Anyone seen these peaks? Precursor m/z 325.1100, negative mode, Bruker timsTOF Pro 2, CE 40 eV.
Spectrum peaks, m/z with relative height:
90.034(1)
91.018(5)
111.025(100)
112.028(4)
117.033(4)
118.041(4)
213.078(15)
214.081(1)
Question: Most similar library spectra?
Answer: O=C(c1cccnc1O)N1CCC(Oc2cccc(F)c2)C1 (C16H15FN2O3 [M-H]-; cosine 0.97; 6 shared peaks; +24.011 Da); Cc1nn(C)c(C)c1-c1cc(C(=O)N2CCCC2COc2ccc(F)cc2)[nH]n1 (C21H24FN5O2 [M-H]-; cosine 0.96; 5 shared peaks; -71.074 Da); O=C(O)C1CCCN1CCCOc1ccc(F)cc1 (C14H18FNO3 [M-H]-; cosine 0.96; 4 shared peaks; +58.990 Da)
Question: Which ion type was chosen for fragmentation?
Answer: [M-H]-
Question: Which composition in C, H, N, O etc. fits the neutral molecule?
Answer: C17H15FN4O2
Question: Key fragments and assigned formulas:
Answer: 213.078 C11H9N4O-, 118.041 C6H4N3-, 117.033 C8H5O-, 111.025 C6H4FO-, 91.018 C6H3O-
Question: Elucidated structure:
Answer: O=C(c1cccc2nn[nH]c12)N1CCC(Oc2cccc(F)c2)C1
